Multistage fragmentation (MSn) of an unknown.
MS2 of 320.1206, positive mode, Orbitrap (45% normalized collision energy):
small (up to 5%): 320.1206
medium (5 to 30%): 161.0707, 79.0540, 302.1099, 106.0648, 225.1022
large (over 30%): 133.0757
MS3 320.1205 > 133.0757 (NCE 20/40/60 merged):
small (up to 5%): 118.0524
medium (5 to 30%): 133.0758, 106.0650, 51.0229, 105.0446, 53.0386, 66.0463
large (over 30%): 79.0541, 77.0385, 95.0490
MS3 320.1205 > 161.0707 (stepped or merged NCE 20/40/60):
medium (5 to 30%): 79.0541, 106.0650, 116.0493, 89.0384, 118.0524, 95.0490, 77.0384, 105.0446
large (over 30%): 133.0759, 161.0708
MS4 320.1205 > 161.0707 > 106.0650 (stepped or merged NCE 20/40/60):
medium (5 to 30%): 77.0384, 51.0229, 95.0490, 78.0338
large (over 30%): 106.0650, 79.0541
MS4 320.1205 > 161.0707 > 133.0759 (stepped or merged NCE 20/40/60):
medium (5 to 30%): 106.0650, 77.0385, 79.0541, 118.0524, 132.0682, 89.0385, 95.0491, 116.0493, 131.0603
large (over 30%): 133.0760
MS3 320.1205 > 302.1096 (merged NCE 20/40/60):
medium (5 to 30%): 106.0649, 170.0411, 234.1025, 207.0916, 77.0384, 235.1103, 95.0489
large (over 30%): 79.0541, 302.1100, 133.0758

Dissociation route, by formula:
C16H16F2N3O2+ -(C8H7F2NO2)-> C8H9N2+
C16H16F2N3O2+ -(C7H7F2NO)-> C9H9N2O+ -(C2HNO)-> C7H8N+
C16H16F2N3O2+ -(C7H7F2NO)-> C9H9N2O+ -(CO)-> C8H9N2+
C16H16F2N3O2+ -(H2O)-> C16H14F2N3O+
1. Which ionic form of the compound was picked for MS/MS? [M+H]+
2. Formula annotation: C16H15F2N3O2
3. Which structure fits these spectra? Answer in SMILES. O=C(Nc1cccc(OC(F)F)c1)c1ncnc2c1CCCC2
